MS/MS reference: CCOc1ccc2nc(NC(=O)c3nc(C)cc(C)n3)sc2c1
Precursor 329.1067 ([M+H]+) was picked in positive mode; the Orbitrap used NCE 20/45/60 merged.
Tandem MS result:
tall: 329.1064, 125.0705, 109.0755. medium: 107.0598, 67.0287. short: 66.0334, 311.0963, 82.0647.
